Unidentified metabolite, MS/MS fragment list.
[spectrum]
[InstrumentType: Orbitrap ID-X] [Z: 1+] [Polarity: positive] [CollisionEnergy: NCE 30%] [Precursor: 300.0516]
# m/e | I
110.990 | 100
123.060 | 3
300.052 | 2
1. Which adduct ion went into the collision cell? [M+H-H2O]+
2. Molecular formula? C16H15NO2S2
3. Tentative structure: CC(O)(CNC(=O)c1ccsc1)c1cc2ccccc2s1
4. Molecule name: N-[2-(1-benzothiophen-2-yl)-2-hydroxypropyl]thiophene-3-carboxamide
